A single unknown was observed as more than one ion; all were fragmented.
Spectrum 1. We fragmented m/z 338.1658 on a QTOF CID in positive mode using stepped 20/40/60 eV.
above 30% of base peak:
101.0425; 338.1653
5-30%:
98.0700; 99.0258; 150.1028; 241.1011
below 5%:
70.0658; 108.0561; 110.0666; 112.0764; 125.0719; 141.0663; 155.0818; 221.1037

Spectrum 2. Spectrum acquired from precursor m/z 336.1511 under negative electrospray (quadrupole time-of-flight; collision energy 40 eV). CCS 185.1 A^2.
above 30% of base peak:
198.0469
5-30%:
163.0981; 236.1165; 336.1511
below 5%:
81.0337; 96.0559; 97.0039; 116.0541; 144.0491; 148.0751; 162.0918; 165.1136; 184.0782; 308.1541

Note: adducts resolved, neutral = 337.1585 from 338.1658 as [M+H]+; 337.1584 from 336.1511 as [M-H]-.
1. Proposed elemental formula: C15H23N5O2S
2. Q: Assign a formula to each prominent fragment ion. from the [M-H]- precursor, 236.1165 C10H14N5O2-; 163.0981 C8H11N4-; 116.0541 C5H10NS-; 81.0337 C5H5O-
3. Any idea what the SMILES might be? Cn1ccc(N2CCCC(NC(=O)NCC3CCSC3)C2=O)n1
